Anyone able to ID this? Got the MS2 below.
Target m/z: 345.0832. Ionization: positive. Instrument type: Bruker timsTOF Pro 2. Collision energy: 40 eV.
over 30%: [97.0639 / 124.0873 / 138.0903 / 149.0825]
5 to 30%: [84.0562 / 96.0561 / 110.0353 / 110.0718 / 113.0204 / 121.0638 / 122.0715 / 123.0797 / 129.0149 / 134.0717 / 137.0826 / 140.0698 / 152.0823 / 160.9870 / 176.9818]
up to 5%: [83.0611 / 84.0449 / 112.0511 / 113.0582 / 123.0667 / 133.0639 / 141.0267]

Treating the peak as [M+H]+ leaves a neutral of 345.0832 - 1.0073 = 344.0759 Da.
113 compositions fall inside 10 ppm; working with C13H14F2N4O3S (+1.3 ppm; RDBE 8).
MS2 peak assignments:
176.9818 C6H3F2O2S+, loss of C7H12N4O
152.0823 C7H10N3O+, loss of C6H5F2NO2S
149.0825 C7H9N4+, loss of C6H6F2O3S
137.0826 C6H9N4+, loss of C7H6F2O3S
124.0873 C6H10N3+, loss of C7H5F2NO3S
122.0715 C6H8N3+, loss of C7H7F2NO3S
110.0718 C5H8N3+, loss of C8H7F2NO3S
110.0353 C4H4N3O+, loss of C9H11F2NO2S
96.0561 C4H6N3+, loss of C9H9F2NO3S
Pretty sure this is n1c(C)n[nH]c1C1OCCC1NS(=O)(=O)c1ccc(F)cc1F - formula checks out as C13H14F2N4O3S.
